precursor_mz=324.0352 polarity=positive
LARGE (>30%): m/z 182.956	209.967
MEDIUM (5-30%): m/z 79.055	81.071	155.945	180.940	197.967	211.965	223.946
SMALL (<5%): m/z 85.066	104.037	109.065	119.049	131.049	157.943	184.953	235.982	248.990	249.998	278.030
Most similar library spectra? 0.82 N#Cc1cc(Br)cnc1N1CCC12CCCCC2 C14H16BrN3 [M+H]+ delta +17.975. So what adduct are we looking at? [M+H]+. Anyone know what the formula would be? C13H14BrN3O2. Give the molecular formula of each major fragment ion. 209.967 C7H5BrN3+, 182.956 C6H4BrN2+, 155.945 C5H3BrN+. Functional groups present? carboxylic acid, nitrile, pyridine, aryl bromide. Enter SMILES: C1(C(CNc2ncc(Br)cc2C#N)CC(=O)O)CC1. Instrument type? Bruker timsTOF Pro 2. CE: 40 eV. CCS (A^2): 164.7.
